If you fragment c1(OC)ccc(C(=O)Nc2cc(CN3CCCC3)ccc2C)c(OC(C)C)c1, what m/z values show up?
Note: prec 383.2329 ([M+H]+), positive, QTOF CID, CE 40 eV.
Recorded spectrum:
	120.0813(13)
	151.0394(100)
	193.0868(39)
